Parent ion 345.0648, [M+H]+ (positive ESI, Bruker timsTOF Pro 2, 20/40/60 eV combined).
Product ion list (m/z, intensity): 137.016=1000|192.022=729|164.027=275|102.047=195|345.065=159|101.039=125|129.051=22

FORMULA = C17H13ClN2O4
GROUPS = ester, methoxy, benzene ring, pyridine, aryl chloride
SMILES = c1cc(C(=O)OC)cn(Cc2coc(-c3cccc(Cl)c3)n2)c1=O
